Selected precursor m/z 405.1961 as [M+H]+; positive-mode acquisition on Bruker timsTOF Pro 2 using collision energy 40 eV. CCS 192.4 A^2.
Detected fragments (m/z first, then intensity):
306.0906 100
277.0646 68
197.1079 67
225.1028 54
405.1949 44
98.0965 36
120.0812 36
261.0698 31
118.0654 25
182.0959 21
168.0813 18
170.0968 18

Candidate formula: C20H28N4O3S
Proposed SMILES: CC1CCN(Cc2cccc(CNS(=O)(=O)c3cc(C(N)=O)n(C)c3)c2)CC1
